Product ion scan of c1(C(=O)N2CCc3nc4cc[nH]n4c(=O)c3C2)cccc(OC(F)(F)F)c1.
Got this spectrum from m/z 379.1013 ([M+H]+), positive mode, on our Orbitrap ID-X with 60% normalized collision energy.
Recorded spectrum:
174.066 <100> [C9H8N3O+] 146.071 <90> [C8H8N3+] 189.015 <84> [C8H4F3O2+] 80.049 <37> 162.066 <35> [C8H8N3O+] 118.065 <21> [C8H8N+] 119.060 <21> 147.055 <20> [C8H7N2O+]
